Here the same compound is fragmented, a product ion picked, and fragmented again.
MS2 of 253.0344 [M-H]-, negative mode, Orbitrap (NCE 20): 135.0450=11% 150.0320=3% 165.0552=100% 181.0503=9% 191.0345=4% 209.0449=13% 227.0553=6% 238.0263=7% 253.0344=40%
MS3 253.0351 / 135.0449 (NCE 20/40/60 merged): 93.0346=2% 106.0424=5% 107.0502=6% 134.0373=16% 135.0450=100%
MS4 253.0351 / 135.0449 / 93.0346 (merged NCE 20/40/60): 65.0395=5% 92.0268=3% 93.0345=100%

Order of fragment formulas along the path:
C11H9O7-, minus C3H2O5 gives C8H7O2-, minus C2H2O gives C6H5O-
formula	C11H10O7
np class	Polyketides; Cyclic polyketides; Phthalide derivatives
name	(+/-)-strobide B
smiles	c1(O)c(C)c(OC)c2c(c1C(=O)O)C(O)OC2=O
